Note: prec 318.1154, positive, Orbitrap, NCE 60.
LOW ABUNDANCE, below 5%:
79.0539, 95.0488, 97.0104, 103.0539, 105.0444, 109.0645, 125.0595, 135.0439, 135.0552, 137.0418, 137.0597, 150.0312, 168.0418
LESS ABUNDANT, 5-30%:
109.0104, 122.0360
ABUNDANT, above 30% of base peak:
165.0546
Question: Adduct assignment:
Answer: [M+H]+
Question: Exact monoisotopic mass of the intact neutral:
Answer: 317.1086
Question: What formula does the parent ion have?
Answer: C17H20NO3S+
Question: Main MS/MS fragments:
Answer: 165.0546 C9H9O3+, 135.0439 C8H7O2+, 122.0360 C7H6O2+, 109.0645 C7H9O+, 109.0104 C6H5S+, 95.0488 C6H7O+
Question: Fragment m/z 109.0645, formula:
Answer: C7H9O+
Question: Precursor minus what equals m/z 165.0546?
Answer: C8H11NS
Question: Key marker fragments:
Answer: 135.0439 = methylenedioxybenzyl or methoxybenzoyl
Question: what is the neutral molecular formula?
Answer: C17H19NO3S
Question: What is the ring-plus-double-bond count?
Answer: 9
Question: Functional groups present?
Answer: amide, methoxy, benzene ring, thiophene
Question: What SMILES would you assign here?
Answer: COc1ccc(C(=O)NCC2(c3ccsc3)CC2)c(OC)c1
